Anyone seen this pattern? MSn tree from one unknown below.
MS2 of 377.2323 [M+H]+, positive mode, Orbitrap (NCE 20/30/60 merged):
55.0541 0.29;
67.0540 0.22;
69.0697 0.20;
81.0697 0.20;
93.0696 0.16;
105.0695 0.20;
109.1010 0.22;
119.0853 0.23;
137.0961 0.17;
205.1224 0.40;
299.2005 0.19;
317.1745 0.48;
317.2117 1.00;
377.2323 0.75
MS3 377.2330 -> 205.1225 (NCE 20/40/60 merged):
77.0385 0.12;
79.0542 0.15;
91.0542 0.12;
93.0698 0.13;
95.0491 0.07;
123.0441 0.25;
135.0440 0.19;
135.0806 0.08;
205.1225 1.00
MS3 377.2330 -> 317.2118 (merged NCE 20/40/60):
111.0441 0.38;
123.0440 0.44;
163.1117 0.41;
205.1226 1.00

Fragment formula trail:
C22H33O5+ -(C9H16O3)-> C13H17O2+
C22H33O5+ -(C2H4O2)-> C20H29O3+
1. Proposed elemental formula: C22H32O5
2. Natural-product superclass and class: Terpenoids; Diterpenoids
3. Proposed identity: 16-Acetoxy-6-oxo-7,13-labdadien-15-oic acid
4. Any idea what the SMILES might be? CC(=O)OCC(=CC(=O)O)CCC1C(C)=CC(=O)C2C(C)(C)CCCC12C
5. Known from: Acritopappus confertus
